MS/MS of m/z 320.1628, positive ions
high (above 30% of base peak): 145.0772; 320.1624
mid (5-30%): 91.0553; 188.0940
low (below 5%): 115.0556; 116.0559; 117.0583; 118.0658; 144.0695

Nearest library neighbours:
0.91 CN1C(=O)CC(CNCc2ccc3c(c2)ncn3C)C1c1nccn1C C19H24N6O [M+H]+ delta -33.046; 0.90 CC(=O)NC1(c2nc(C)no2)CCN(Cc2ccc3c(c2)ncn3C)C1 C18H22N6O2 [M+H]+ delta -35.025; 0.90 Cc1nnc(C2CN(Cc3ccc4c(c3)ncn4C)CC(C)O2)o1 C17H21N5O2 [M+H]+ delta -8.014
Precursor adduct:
[M+H]+
How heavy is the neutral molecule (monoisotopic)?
319.1545
Formula:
C17H17N7
Assign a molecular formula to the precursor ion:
C17H18N7+
Fragmentation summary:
188.0940 C9H10N5+; 145.0772 C9H9N2+; 91.0553 C7H7+
Present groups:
benzene ring; imidazole; pyrazole; pyrimidine
In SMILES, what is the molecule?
Cn1ncc2ccc(CNc3ncnc4c3ncn4C3CC3)cc21
Instrument:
Bruker timsTOF Pro 2
Collision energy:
20/40/60 eV combined
Collision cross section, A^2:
178.1
